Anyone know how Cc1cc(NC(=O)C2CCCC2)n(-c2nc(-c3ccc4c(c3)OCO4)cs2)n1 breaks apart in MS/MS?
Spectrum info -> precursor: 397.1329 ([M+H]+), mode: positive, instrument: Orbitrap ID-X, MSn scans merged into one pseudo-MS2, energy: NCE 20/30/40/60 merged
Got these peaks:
69.070   36 C5H9+ / 83.060   28 C4H7N2+ / 161.017   13 / 178.008   10 / 189.012   14
219.022   8 / 243.070   13 C12H11N4S+ / 301.075   100 C14H13N4O2S+
